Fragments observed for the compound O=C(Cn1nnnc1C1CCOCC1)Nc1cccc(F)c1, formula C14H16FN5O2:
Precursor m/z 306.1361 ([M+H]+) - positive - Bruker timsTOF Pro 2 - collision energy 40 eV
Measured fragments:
206.097=0.043
152.051=0.110 [C8H7FNO+]
138.036=0.054 [C7H5FNO+]
137.051=0.080
124.056=1.000 [C7H7FN+]
110.040=0.108 [C6H5FN+]
97.045=0.092 [C6H6F+]
95.029=0.054 [C6H4F+]
CCS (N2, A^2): 171.9
